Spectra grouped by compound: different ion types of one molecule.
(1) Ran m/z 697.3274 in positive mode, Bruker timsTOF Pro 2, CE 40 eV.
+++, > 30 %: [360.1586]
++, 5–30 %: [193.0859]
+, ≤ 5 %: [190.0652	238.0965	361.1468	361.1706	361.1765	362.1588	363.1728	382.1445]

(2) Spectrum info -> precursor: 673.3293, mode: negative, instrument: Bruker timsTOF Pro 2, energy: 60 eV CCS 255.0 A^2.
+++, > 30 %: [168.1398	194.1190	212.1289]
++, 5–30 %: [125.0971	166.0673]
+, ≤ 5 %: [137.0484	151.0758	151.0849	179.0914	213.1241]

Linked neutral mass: 337.1691 from 697.3274 as [2M+Na]+; 337.1683 from 673.3293 as [2M-H]-
Formula: C18H24FNO4
Fragments: from the [2M-H]- precursor, 212.1289 C11H18NO3-; 194.1190 C11H16NO2-; 168.1398 C10H18NO-; 166.0673 C9H9FNO-; 125.0971 C8H13O-
Smiles: CC(C)CC(C)(CC(=O)O)C(=O)N1CCOc2cc(F)ccc2C1
